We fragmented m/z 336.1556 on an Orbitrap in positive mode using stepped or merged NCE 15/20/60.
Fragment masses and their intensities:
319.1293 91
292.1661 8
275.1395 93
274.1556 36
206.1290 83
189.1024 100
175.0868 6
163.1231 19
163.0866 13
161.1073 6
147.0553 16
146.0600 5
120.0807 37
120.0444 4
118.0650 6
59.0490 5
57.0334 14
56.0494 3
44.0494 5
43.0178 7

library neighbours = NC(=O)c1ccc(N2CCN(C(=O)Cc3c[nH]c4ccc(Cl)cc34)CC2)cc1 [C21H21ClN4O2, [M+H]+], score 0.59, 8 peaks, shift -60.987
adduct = [M+H]+
formula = C16H21N3O5
precursor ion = C16H22N3O5+
fragments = 319.1293 C16H19N2O5+, 275.1395 C15H19N2O3+, 274.1556 C15H20N3O2+, 206.1290 C11H16N3O+, 189.1024 C11H13N2O+, 163.1231 C10H15N2+, 147.0553 C8H7N2O+, 120.0807 C8H10N+
neutral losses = H3N (ammonia) to 319.1293
smiles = C(C)(OC)(C(=O)O)C(=O)N1CCN(c2ccc(C(N)=O)cc2)CC1
